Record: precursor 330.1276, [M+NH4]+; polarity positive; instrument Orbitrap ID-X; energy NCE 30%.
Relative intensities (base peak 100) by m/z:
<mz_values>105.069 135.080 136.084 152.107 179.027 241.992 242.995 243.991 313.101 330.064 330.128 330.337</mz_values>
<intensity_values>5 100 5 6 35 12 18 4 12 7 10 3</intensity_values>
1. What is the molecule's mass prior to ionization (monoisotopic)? 312.0932
2. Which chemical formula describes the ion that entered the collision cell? C17H20N3O2S+
3. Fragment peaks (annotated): 313.101 C17H17N2O2S+
4. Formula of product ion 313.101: C17H17N2O2S+
5. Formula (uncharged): C17H16N2O2S
6. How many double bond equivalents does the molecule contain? 11
7. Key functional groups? urea; benzene ring; furan; thiophene
8. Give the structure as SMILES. Cc1ccccc1NC(=O)NCc1ccc(-c2cccs2)o1
